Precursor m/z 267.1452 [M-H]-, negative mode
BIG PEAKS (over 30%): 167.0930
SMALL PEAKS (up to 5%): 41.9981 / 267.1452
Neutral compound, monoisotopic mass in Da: 268.1535
Molecular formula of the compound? C12H20N4O3
What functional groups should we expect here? carbamate, piperidine
Proposed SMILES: CC(C)(C)OC(=O)N1CCCC(c2n[nH]c(=O)[nH]2)C1
MS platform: Orbitrap ID-X
Collision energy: 45% (normalized)
